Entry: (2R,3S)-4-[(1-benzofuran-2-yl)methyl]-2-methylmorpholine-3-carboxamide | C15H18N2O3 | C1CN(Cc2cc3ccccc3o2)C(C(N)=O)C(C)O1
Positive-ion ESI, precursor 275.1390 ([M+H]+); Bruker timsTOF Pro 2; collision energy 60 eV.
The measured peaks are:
77.040   0.36 [C6H5+] | 102.047   0.05 [C8H6+] | 103.055   0.26 [C8H7+] | 105.034   0.06 | 131.050   1.00 [C9H7O+]
Collision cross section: 162.7
